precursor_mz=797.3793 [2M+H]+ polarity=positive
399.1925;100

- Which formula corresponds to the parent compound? C23H22N6O
- What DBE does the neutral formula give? 16
- Instrument: Bruker timsTOF Pro 2
- Energy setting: 20/40/60 eV combined
- Collision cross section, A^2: 290.0
